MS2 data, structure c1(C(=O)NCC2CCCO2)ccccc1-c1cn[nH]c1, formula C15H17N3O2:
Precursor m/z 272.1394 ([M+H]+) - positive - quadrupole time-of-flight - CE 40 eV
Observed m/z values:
data:
  89.039: 13  # C7H5+
  115.055: 3
  116.050: 50  # C8H6N+
  126.034: 2  # C9H4N+
  142.053: 3  # C9H6N2+
  143.061: 23  # C9H7N2+
  144.045: 6  # C9H6NO+
  153.045: 96  # C10H5N2+
  171.056: 100  # C10H7N2O+
